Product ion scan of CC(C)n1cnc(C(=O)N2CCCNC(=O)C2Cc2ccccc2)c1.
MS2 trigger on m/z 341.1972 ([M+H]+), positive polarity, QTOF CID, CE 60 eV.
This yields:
high (above 30% of base peak): 137.072 [C7H9N2O+]	95.025 [C4H3N2O+] | mid (5-30%): 160.113 [C11H14N+]	136.088 [C7H10N3+]	132.082 [C9H10N+]	130.066 [C9H8N+]	105.070 [C8H9+]	94.041 [C4H4N3+] | low (below 5%): 194.129 [C10H16N3O+]	155.082 [C7H11N2O2+]	124.051 [C5H6N3O+]	120.082 [C8H10N+]	117.058 [C8H7N+]	103.055 [C8H7+]	91.055 [C7H7+]	79.055 [C6H7+]
CCS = 182.1
